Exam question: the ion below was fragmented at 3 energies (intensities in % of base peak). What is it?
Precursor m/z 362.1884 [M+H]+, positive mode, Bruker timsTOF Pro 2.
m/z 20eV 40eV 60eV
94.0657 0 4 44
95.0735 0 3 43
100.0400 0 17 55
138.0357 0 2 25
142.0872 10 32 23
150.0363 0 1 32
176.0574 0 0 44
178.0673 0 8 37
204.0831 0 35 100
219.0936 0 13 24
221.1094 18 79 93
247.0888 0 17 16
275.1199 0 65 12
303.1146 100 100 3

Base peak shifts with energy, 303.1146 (C16H16FN2O3+) first, then 204.0831 (C12H11FNO+) at the top of the ramp.
Assign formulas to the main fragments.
303.1146 C16H16FN2O3+; 275.1199 C15H16FN2O2+; 247.0888 C13H12FN2O2+; 221.1094 C12H14FN2O+; 219.0936 C12H12FN2O+; 204.0831 C12H11FNO+; 178.0673 C10H9FNO+; 150.0363 C8H5FNO+
Molecular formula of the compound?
C19H24FN3O3
Structural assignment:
CCCNC(=O)CCC(=O)N1CCC(c2noc3cc(F)ccc23)CC1
Structure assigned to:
4-[4-(6-fluoro-1,2-benzoxazol-3-yl)piperidin-1-yl]-4-oxo-N-propylbutanamide
